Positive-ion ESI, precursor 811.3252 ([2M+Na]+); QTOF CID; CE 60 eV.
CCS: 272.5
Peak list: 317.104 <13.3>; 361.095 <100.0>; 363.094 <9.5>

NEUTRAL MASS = 394.1675
FORMULA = C18H26N4O4S
FRAGMENTS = 317.104 C13H18N4NaO2S+
SMILES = Cn1c(=O)c2c(SCC(=O)OC(C)(C)C)nc(C(C)(C)C)nc2n(C)c1=O
